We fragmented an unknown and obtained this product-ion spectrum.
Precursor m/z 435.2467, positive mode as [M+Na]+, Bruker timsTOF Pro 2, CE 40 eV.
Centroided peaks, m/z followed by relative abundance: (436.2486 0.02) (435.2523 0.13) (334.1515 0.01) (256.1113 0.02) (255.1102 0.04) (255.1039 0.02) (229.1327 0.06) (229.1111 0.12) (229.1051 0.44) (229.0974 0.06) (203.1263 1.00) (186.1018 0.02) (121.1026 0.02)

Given [M+Na]+, one obtains M = 435.2467 - 22.9892 = 412.2575 Da.
My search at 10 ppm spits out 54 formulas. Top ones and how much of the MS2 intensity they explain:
C17H33ClN10 -0.8 ppm, 92%
C22H32N6O2 -2.9 ppm, 97%
C20H31F3N6 +3.0 ppm, 96%
C19H33FN6O3 -5.7 ppm, 94%
C20H37N4O3P -6.9 ppm, 93%
Fragment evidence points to C22H32N6O2; deviation -2.9 ppm, 10 rings plus double bonds.
Proposed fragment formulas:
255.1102 C13H16N2NaO2+, loss of C9H16N4
229.1051 C10H14N4NaO+, loss of C12H18N2O
229.0974 C13H13N2O2+, loss of C9H19N4Na
203.1263 C9H16N4Na+, loss of C13H16N2O2
Formula C22H32N6O2 - structure CCN(CC)C(=O)C(NC(=O)NCCc1nnc2n1CCCCC2)c1ccccc1.
